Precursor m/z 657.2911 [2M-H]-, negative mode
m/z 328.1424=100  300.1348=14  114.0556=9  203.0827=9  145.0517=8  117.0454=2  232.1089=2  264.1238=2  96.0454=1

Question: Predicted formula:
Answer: C16H19N5O3
Question: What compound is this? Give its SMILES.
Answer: O=C(O)C1CCN(C(=O)CCCn2nnc(-c3ccccc3)n2)C1
Question: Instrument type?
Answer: Bruker timsTOF Pro 2
Question: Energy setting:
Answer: stepped 20/40/60 eV
Question: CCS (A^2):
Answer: 250.3
